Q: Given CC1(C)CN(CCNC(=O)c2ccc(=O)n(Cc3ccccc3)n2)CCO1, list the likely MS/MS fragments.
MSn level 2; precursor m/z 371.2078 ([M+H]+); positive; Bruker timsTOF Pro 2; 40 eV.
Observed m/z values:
strong (>30%): 256.109 91.054
medium (5-30%): 213.066 116.107
weak (<5%): 212.082 178.061 106.065 151.050
CCS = 195.6
